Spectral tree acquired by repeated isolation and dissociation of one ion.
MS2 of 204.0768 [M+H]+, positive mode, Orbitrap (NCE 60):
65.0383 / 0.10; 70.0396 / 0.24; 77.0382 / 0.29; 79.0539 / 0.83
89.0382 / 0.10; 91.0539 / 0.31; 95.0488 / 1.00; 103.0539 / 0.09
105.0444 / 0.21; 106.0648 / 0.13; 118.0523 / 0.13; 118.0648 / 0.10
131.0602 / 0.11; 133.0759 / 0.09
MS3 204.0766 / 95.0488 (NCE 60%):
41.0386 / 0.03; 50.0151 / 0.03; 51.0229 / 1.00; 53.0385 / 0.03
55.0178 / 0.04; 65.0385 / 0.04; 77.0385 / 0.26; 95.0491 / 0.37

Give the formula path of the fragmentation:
C10H10N3O2+, minus C4H3N3O gives C6H7O+
1. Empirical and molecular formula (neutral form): C10H9N3O2
2. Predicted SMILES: Cc1cc(-n2cncn2)ccc1C(=O)O
